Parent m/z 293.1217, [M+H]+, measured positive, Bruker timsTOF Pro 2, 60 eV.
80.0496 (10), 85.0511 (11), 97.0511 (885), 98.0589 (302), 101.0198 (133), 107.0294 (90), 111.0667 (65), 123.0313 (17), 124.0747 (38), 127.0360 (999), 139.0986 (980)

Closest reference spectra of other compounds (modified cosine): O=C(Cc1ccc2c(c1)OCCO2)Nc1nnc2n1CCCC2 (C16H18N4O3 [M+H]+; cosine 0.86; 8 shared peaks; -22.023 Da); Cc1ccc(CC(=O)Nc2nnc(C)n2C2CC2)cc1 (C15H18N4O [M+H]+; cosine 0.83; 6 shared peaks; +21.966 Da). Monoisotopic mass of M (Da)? 292.1136. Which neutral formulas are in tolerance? C14H14F2N4O (+2.9 ppm), C10H19F3O6 (+3.6 ppm), C16H20O3S (+3.8 ppm), C11H21ClN4OS (+6.7 ppm), C10H20ClF3N2O2 (-7.2 ppm); 30 CHNOPSFCl formulas within 10 ppm. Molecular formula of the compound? C14H14F2N4O. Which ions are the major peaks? 127.0360 C7H5F2+; 111.0667 C4H7N4+; 107.0294 C7H4F+; 97.0511 C3H5N4+. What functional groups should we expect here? amide, benzene ring, aryl fluoride. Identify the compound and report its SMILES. O=C(Cc1ccc(F)c(F)c1)Nc1nnc2n1CCCC2.
